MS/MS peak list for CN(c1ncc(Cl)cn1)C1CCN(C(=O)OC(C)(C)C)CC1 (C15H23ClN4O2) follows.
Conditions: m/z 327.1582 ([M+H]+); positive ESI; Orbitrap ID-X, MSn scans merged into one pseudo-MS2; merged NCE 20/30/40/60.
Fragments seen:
strong (>30%): 144.0321 84.0805 271.0957 128.0703 56.0493
medium (5-30%): 227.1057 129.0087 142.0165
